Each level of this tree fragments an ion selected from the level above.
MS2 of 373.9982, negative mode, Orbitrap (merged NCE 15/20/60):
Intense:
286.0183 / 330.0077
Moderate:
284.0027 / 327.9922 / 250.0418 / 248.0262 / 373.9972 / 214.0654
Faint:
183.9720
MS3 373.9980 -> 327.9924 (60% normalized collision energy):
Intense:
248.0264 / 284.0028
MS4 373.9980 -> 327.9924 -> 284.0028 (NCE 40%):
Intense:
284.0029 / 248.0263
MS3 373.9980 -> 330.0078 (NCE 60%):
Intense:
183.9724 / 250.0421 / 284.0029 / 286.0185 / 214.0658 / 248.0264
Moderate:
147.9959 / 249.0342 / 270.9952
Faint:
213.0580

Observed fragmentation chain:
C18H10Cl2NO4- -(CH2O2)-> C17H8Cl2NO2- -(CO2)-> C16H8Cl2N-
C18H10Cl2NO4- -(CO2)-> C17H10Cl2NO2-
{"adduct": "[M-H]-", "formula": "C18H11Cl2NO4", "smiles": "O=C(O)C(=Cc1c(C(=O)O)[nH]c2cc(Cl)cc(Cl)c12)c1ccccc1"}
